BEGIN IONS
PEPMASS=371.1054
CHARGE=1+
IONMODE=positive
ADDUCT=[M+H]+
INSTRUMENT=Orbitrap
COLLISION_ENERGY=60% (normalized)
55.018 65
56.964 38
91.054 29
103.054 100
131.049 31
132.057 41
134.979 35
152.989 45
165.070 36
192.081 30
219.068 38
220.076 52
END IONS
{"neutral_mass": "370.0987", "precursor_ion": "C19H19N2O4S+", "formula": "C19H18N2O4S", "rdbe": "12", "smiles": "n1oc(C)c(-c2ccc(S(=O)(=O)NC(=O)CC)cc2)c1-c1ccccc1", "name": "Parecoxib"}
